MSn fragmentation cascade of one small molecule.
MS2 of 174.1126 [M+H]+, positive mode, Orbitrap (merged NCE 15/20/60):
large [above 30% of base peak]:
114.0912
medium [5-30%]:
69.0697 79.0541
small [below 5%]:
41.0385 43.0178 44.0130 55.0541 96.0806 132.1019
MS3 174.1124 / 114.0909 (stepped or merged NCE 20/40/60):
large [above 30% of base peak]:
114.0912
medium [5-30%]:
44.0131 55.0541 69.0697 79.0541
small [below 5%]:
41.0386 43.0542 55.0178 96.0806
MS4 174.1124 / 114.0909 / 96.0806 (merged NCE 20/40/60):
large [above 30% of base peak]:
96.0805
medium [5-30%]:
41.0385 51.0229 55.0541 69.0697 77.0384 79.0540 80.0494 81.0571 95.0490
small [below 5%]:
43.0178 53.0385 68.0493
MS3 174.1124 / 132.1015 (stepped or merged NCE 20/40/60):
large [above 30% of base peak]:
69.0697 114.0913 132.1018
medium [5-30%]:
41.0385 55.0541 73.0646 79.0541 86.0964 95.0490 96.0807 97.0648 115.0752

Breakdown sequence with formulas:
C8H16NO3+, minus C2H4O2 gives C6H12NO+, minus H2O gives C6H10N+
C8H16NO3+, minus C2H2O gives C6H14NO2+
Formula	C8H15NO3
Class	Lipids and lipid-like molecules > Fatty Acyls > Fatty acids and conjugates
Name	6-Acetamidohexanoic acid
Smiles	N(CCCCCC(=O)O)C(C)=O
